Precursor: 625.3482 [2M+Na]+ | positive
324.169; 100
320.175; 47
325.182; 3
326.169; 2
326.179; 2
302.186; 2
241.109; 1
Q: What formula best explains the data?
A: C17H23N3O2
Q: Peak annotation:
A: 324.169 C17H23N3NaO2+
Q: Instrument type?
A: Bruker timsTOF Pro 2
Q: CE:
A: 20/40/60 eV combined
Q: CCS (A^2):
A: 240.1
